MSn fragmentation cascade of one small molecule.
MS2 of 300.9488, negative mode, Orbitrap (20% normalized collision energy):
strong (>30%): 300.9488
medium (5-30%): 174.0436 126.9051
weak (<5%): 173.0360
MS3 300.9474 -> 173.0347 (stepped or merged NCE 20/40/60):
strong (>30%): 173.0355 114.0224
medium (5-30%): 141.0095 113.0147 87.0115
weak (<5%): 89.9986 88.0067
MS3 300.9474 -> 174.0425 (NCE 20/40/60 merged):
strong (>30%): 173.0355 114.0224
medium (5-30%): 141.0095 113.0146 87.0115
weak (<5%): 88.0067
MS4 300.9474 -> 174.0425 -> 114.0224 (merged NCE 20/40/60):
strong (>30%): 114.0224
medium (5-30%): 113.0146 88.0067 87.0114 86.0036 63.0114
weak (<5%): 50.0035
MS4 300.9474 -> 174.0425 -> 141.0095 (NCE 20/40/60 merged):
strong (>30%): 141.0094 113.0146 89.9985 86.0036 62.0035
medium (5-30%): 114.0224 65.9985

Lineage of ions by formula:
C9H6IN2O2- -(HI)-> C9H5N2O2-
C9H6IN2O2- -(I)-> C9H6N2O2- -(C2H4O2)-> C7H2N2-
C9H6IN2O2- -(I)-> C9H6N2O2- -(CH5O)-> C8HN2O-
Q: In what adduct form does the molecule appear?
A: [M-H]-
Q: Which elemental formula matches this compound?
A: C9H7IN2O2
Q: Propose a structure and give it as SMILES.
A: COC(=O)c1ccc2n[nH]c(I)c2c1
Q: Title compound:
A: methyl 3-iodo-1H-indazole-5-carboxylate
